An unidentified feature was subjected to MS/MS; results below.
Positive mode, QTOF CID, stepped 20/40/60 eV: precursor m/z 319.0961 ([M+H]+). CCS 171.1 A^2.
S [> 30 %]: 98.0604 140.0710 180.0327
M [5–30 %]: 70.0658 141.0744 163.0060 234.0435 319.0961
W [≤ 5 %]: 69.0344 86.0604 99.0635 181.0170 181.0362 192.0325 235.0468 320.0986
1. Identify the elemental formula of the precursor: C15H16ClN4O2+
2. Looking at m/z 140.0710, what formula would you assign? C7H10NO2+
3. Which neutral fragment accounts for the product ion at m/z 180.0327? C7H9NO2
4. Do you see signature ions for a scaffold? 70.0658 = pyrrolinium (proline/pyrrolidine immonium)
5. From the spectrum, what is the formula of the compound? C15H15ClN4O2
6. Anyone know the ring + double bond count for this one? 10
7. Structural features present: amide, lactam, pyridine, aryl chloride
8. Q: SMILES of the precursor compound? n1c(NC(=O)CCN2CCCC2=O)ccc2cc(Cl)cnc12
